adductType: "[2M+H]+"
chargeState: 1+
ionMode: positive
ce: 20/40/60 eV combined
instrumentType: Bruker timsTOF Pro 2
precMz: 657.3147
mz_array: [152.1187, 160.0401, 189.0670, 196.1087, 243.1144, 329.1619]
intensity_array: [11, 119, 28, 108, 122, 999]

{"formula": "C17H20N4O3", "smiles": "Cc1ccc2oc(C(=O)N3CCCC(N4CCNC4=O)C3)cc2n1"}
